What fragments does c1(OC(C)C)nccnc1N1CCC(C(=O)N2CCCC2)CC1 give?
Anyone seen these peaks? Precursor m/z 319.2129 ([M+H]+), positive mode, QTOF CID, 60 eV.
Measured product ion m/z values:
strong (>30%): 124.051 [C5H6N3O+] 150.067 [C7H8N3O+]
medium (5-30%): 69.046 [C3H5N2+] 72.082 [C4H10N+] 79.030 [C4H3N2+] 80.050 [C5H6N+] 97.040 [C4H5N2O+] 98.061 [C5H8NO+] 111.043 112.051 136.051 [C6H6N3O+] 161.071 [C9H9N2O+] 166.123 [C10H16NO+] 176.082 [C9H10N3O+] 178.098 [C9H12N3O+] 188.083 [C10H10N3O+]
